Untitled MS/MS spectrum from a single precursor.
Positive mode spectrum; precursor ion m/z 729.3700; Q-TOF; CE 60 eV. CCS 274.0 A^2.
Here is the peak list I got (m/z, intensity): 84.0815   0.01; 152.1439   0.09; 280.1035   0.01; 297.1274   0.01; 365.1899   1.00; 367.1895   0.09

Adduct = [2M+H]+
Neutral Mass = 364.1821
Precursor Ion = C38H57N4O6S2+
Fragments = 152.1439 C10H18N+
Formula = C19H28N2O3S
Rdbe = 7
Groups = amide, sulfone, tertiary amine, benzene ring, piperidine
Smiles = Cc1ccc(C(=O)NC2CCN(C3CCCC3)CC2)cc1S(C)(=O)=O
